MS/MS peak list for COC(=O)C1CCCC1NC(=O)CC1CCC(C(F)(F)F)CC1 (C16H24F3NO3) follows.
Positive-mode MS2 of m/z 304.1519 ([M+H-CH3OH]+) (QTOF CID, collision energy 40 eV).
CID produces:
+++ (30-100%): 95.0497 [C6H7O+]; 112.0762 [C6H10NO+]
++ (5-30%): 67.0547 [C5H7+]; 69.0709 [C5H9+]; 125.0774; 145.0829 [C8H11F2+]
+ (0-5%): 79.0545 [C6H7+]; 97.0459; 105.0695 [C8H9+]; 165.0892 [C8H12F3+]
Ion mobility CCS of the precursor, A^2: 167.1
